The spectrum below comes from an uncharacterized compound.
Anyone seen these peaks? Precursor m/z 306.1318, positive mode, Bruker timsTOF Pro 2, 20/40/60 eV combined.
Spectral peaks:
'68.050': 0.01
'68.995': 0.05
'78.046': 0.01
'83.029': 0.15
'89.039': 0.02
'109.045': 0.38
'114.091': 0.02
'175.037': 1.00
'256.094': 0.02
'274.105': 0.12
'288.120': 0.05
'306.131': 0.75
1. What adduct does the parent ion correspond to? [M+H]+
2. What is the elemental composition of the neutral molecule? C14H18F3NO3
3. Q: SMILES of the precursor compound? COC1CC(CO)N(Cc2cccc(OC(F)(F)F)c2)C1
